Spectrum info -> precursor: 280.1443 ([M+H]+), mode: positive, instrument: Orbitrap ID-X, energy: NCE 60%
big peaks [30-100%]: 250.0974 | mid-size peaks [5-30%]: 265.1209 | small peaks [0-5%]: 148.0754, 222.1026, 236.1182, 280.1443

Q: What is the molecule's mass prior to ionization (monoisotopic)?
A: 279.1372
Q: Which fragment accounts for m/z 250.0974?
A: C15H12N3O+
Q: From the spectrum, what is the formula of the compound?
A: C17H17N3O
Q: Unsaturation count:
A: 11
Q: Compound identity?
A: Verubulin
Q: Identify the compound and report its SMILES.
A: COc1ccc(N(C)c2nc(C)nc3ccccc23)cc1
